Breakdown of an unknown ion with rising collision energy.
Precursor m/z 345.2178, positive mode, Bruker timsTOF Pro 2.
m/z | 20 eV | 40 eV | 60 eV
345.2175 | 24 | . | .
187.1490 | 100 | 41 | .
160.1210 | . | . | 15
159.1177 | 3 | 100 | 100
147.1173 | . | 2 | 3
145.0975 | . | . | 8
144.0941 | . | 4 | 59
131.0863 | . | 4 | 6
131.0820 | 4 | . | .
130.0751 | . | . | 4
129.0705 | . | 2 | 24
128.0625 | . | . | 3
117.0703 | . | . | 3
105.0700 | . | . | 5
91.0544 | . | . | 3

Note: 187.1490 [C14H19+] is the top peak at low CE, replaced by 159.1177 [C12H15+] once the energy is high.
Question: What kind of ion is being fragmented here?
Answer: [M+H]+
Question: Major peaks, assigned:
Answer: 187.1490 C14H19+; 159.1177 C12H15+; 144.0941 C11H12+; 129.0705 C10H9+
Question: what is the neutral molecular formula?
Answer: C20H28N2O3
Question: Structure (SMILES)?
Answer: CC(C)(C)c1ccc(C2(C(=O)N3CCOC(C(N)=O)C3)CCC2)cc1
